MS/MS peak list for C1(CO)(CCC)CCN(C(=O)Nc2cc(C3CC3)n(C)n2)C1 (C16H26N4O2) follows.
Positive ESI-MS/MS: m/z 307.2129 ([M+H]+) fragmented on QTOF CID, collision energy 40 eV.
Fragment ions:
# mass;Relative (%);assignment
70.066;4;C4H8N+
84.081;6;C5H10N+
98.097;5;C6H12N+
126.128;36;C8H16N+
136.051;5;C6H6N3O+
136.087;3;C7H10N3+
144.139;40;C8H18NO+
164.082;100;C8H10N3O+
CCS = 181.2
